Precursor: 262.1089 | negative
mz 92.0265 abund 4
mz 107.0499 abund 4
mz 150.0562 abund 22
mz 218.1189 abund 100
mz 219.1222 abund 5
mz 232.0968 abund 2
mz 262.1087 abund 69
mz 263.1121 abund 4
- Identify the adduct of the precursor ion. [M-H]-
- Formulas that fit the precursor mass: C7H17N7O2S (-1.0 ppm), C14H17NO4 (+1.6 ppm), C12H22FNS2 (-6.1 ppm); 14 CHNOPSFCl formulas within 10 ppm
- What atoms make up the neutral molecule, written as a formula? C14H17NO4
- Identify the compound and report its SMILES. COc1cccc(C(=O)N2CCC(C)(C(=O)O)C2)c1
- Instrument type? Bruker timsTOF Pro 2
- Collision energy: stepped 20/40/60 eV
- Collision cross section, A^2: 161.9
